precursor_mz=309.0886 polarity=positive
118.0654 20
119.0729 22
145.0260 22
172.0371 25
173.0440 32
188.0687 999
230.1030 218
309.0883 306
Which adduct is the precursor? [M+H]+. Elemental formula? C12H15F3N2O2S. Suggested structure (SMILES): CS(=O)(=O)N1CCN(c2cccc(C(F)(F)F)c2)CC1. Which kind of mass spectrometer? Bruker timsTOF Pro 2. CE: stepped 20/40/60 eV. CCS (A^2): 163.1.
